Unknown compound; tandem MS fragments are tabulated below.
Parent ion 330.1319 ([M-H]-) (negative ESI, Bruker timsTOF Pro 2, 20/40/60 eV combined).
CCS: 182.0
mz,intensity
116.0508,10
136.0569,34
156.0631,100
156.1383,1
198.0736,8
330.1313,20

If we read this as [M-H]-, the neutral should be 330.1319 + 1.0073 = 331.1392 Da.
Mass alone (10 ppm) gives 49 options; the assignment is C19H19F2NO2, error +2.4 ppm, RDBE 10.
Fragments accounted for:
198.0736 C10H10F2NO-, loss of C9H8O
156.0631 C8H8F2N-, loss of C11H10O2
136.0569 C8H7FN-, loss of C11H11FO2
116.0508 C8H6N-, loss of C11H12F2O2
Bond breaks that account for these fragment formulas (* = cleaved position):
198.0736 *CC(=O)Nc1cccc(C(C)(F)F)c1
156.0631 *Nc1cccc(C(C)(F)F)c1
Final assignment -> N-[3-(1,1-difluoroethyl)phenyl]-2-(3,4-dihydro-1H-2-benzopyran-1-yl)acetamide, C19H19F2NO2, FC(C)(F)c1cccc(NC(=O)CC2OCCc3ccccc32)c1
